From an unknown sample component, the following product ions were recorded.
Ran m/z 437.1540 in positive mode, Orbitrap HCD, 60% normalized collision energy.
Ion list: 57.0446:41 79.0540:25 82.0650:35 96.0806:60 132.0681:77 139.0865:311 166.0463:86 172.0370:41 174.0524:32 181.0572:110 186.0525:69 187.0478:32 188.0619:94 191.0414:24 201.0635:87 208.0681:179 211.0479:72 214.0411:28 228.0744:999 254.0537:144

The [M+H]+ assignment implies a neutral mass of 437.1540 - 1.0073 = 436.1467 Da.
Considering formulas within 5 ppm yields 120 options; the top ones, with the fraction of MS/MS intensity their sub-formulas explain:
C19H19F3N6O3 -0.8 ppm, 100%
C17H24N8O2S2 +0.8 ppm, 99%
C14H25N6O8P -1.0 ppm, 99%
Fragments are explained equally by C19H19F3N6O3 and C17H24N8O2S2; identified formula C19H19F3N6O3 (-0.8 ppm, RDBE 12).
What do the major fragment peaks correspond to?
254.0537 C11H7F3N3O+, loss of C8H13N3O2
228.0744 C10H9F3N3+, loss of C9H11N3O3
208.0681 C10H8F2N3+, loss of C9H12FN3O3
188.0619 C10H7FN3+, loss of C9H13F2N3O3
139.0865 C7H11N2O+, loss of C12H9F3N4O2
Interpreted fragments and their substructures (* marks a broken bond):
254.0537 *C(=O)Nc1ccn(-c2cccc(C(F)(F)F)c2)n1
228.0744 *Nc1ccn(-c2cccc(C(F)(F)F)c2)n1
So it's C1(=O)NC(=O)NC12CCCC2CNC(=O)Nc1ccn(-c2cccc(C(F)(F)F)c2)n1, which fits C19H19F3N6O3.
Stereochemistry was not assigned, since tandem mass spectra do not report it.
